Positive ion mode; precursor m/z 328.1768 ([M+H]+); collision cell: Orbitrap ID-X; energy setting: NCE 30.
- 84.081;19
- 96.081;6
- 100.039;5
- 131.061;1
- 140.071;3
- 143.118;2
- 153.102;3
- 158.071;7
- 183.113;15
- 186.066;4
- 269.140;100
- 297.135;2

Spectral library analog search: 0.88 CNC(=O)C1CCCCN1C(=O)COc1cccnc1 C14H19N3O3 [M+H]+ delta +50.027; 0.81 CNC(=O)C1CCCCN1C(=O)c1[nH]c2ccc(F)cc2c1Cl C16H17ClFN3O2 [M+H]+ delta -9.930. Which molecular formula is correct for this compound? C17H21N5O2. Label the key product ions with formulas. 269.140 C15H17N4O+; 183.113 C9H15N2O2+; 158.071 C9H8N3+; 96.081 C6H10N+; 84.081 C5H10N+. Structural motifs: amide, benzene ring, piperidine. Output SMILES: CNC(=O)C1CCCCN1C(=O)Cn1cnc(-c2ccccc2)n1.
